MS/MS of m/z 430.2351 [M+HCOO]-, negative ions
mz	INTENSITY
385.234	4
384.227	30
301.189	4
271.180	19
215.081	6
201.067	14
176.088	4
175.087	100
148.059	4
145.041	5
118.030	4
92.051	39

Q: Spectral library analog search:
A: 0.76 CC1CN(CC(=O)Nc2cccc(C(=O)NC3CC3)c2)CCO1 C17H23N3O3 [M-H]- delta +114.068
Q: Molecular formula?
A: C22H31N3O3
Q: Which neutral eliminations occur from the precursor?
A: CH2O2 (formic acid from the adduct) to 384.227
Q: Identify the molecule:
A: N-cyclopropyl-3-(2-{3-[(oxolan-3-yl)methyl]piperidin-1-yl}acetamido)benzamide
Q: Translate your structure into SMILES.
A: O=C(CN1CCCC(CC2CCOC2)C1)Nc1cccc(C(=O)NC2CC2)c1
Q: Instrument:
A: Bruker timsTOF Pro 2
Q: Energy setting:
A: 60 eV
Q: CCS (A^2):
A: 206.5
